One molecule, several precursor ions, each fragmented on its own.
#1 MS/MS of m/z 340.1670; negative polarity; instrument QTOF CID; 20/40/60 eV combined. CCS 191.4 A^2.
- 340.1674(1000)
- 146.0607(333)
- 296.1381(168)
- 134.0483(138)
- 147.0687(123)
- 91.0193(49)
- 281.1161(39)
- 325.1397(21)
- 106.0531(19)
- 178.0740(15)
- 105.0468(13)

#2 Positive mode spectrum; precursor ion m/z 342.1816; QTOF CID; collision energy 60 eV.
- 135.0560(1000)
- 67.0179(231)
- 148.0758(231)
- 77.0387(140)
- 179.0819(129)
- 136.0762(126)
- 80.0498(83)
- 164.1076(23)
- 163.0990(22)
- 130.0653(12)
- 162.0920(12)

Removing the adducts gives 341.1743 from 340.1670 as [M-H]-, 341.1743 from 342.1816 as [M+H]+.
Molecular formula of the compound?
C19H23N3O3
Determine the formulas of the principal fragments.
from the [M-H]- precursor, 296.1381 C17H18N3O2-; 147.0687 C9H9NO-; 146.0607 C9H8NO-; 134.0483 C7H6N2O-; 91.0193 C6H3O-
Compound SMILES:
COc1ccc2c(c1)CCCN2C(=O)c1n[nH]c2c1CC(C)OC2C
